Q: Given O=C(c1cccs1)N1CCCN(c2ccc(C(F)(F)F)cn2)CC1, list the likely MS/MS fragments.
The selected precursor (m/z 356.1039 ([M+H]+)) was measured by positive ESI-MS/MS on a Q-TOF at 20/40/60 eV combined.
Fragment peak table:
dominant (over 30%): 110.9904 [C5H3OS+] 356.1048 [C16H17F3N3OS+]. intermediate (5 to 30%): 336.0980 [C16H16F2N3OS+]. minor (up to 5%): 112.9868 82.9949 [C4H3S+] 272.1008 [C12H13F3N3O+] 168.0476 [C8H10NOS+].
Collision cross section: 170.6
